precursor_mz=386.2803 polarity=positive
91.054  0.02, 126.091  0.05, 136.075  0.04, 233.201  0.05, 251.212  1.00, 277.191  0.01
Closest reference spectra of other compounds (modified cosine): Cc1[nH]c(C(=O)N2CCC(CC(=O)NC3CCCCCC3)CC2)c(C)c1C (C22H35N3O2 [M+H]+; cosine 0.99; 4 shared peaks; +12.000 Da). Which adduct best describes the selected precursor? [M+H]+. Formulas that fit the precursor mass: C23H35N3O2 (+0.2 ppm), C15H37ClFN7O (-0.5 ppm), C20H39ClF3N (+1.8 ppm), C18H38F3N3S (-2.2 ppm); 14 CHNOPSFCl formulas within 5 ppm. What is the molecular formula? C23H35N3O2. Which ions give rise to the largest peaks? 251.212 C15H27N2O+, 233.201 C15H25N2+, 136.075 C8H10NO+, 126.091 C7H12NO+. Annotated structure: Cc1[nH]c(C(=O)N2CCC(CC(=O)NCCC3=CCCCC3)CC2)c(C)c1C. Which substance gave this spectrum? N-[2-(CYCLOHEX-1-EN-1-YL)ETHYL]-2-[1-(3,4,5-TRIMETHYL-1H-PYRROLE-2-CARBONYL)PIPERIDIN-4-YL]ACETAMIDE. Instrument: Orbitrap ID-X. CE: NCE 20%.
